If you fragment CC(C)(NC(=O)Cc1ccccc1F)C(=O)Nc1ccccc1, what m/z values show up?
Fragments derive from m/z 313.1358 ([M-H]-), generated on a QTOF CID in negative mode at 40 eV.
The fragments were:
#m/z	Height
92.0511	554
109.0461	85
160.0759	33
177.1032	1000
